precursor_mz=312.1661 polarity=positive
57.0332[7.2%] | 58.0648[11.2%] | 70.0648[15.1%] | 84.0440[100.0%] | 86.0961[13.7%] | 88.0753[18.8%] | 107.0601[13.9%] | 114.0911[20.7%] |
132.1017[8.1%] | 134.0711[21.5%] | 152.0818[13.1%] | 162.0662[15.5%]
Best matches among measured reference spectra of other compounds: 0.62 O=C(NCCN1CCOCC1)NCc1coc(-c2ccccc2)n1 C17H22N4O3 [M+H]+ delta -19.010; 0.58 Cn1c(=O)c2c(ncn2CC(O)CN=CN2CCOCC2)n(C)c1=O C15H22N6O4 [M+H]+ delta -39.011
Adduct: [M+H]+
Neutral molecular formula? C13H21N5O4
Peak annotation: 132.1017 C6H14NO2+, 114.0911 C6H12NO+, 88.0753 C4H10NO+, 86.0961 C5H12N+, 84.0440 C4H6NO+, 70.0648 C4H8N+, 58.0648 C3H8N+, 57.0332 C3H5O+
Predicted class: Imidazopyrimidines / Purines and purine derivatives
Identify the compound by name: Xanthinol
Tentative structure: CN(CCO)CC(O)Cn1cnc2c1c(=O)n(C)c(=O)n2C
Instrument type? Orbitrap ID-X
Which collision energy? NCE 60%
